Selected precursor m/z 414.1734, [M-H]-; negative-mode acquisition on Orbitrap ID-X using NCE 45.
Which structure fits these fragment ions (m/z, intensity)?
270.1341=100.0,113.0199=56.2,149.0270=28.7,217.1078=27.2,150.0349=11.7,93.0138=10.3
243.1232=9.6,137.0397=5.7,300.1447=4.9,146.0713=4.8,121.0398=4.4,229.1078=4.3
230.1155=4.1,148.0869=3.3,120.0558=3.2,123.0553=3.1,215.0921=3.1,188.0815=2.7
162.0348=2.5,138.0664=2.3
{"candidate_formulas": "C24H22FN5O (-0.4 ppm), C26H26ClN3 (-2.0 ppm), C21H23F2N5O2 (-3.1 ppm), C13H25ClF3N9O (-3.8 ppm); 54 CHNOPSFCl formulas within 5 ppm", "formula": "C21H23F2N5O2", "precursor_ion": "C21H22F2N5O2-", "rdbe": "12", "groups": "amide, benzene ring, pyrazole, pyrimidine, aryl fluoride", "smiles": "Cc1nn(-c2nc(=O)c(C)c(C)[nH]2)c(C)c1CCC(=O)NCc1c(F)cccc1F"}
